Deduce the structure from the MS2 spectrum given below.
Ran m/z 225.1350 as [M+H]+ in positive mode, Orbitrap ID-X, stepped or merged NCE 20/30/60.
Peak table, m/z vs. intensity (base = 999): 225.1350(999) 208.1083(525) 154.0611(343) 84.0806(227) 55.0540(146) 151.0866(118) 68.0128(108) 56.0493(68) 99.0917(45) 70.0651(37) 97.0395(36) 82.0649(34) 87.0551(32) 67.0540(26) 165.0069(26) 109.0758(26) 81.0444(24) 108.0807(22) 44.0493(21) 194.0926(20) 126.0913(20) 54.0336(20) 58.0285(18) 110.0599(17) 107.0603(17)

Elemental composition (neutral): C10H16N4O2. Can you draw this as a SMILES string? Cn1c(=O)cc(N2CCC(N)CC2)[nH]c1=O.
